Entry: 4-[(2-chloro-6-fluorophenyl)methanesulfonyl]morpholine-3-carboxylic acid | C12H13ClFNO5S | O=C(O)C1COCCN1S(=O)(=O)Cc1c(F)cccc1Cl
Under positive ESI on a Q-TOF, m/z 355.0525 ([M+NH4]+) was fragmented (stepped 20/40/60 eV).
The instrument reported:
up to 5%	86.0594 [C4H8NO+] 130.0515 [C5H8NO3+] 228.0576
5 to 30%	107.0291 [C7H4F+] 274.0637
over 30%	143.0061 [C7H5ClF+]
Ion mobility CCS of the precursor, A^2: 171.5
